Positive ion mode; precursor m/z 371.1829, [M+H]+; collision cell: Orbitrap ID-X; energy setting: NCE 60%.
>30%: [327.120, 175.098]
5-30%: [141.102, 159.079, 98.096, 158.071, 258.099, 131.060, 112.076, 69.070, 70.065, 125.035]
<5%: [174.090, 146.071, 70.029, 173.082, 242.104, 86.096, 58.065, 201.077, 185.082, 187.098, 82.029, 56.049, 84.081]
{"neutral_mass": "370.1753", "precursor_ion": "C18H23N6O3+", "fragments": "327.120 C15H15N6O3+, 175.098 C9H11N4+, 141.102 C7H13N2O+", "formula": "C18H22N6O3", "rdbe": "11", "groups": "amide; imide; urea; pyridine; imidazole", "smiles": "CCC1(CC)NC(=O)N(CC(=O)NCc2ccnc(-n3ccnc3)c2)C1=O"}
